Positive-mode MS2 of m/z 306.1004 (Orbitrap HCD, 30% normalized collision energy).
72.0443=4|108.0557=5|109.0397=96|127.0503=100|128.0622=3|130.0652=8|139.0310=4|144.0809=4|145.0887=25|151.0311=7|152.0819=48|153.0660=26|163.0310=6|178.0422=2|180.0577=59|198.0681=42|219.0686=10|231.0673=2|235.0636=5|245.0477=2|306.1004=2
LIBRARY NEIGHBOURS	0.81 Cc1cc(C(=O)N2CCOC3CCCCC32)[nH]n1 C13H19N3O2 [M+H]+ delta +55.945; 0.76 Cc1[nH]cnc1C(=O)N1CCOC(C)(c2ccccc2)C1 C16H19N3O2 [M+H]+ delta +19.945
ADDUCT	[M+H]+
CANDIDATE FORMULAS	C15H16ClN3O2 (+0.1 ppm), C7H20ClN5O4S (+2.2 ppm), C11H14F3N5S (+3.0 ppm), C12H17ClFN3O3 (-3.7 ppm), C13H15N5O2S (-5.0 ppm); 22 CHNOPSFCl formulas within 5 ppm
FORMULA	C15H16ClN3O2
SMILES	Cc1cc(C(=O)N2CCOC(c3ccc(Cl)cc3)C2)n[nH]1
